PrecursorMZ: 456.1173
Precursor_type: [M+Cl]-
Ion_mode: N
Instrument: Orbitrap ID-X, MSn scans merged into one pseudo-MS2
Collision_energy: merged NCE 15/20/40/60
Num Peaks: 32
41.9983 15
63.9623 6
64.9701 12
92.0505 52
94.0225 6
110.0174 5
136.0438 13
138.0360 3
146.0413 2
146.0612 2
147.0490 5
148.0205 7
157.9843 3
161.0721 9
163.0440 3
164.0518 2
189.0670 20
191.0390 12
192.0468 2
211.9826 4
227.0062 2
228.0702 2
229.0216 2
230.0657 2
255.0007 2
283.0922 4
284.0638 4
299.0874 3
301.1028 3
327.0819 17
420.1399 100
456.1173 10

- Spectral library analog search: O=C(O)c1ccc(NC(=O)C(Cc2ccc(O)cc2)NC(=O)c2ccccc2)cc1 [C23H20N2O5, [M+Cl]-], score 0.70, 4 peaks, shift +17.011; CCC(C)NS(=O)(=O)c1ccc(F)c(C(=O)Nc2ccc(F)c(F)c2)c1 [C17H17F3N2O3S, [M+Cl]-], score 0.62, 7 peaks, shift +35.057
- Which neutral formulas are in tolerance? C20H24FN3O4S (+1.8 ppm), C22H26Cl2FN3 (-2.1 ppm), C17H22F3N3O6 (+4.3 ppm); 84 CHNOPSFCl formulas within 5 ppm
- Chemical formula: C20H24FN3O4S
- Peak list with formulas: 420.1399 C20H23FN3O4S-, 327.0819 C14H16FN2O4S-, 189.0670 C10H9N2O2-, 161.0721 C9H9N2O-, 136.0438 C4H10NO2S-, 92.0505 C6H6N-, 64.9701 HO2S-, 41.9983 CNO-
- Fingerprint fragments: 41.9983 = cyanate
- Anyone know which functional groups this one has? amide; sulfonamide; benzene ring; aryl fluoride
- What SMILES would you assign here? CCN(CC)S(=O)(=O)c1cc(C(=O)NC(C)C(=O)Nc2ccccc2)ccc1F
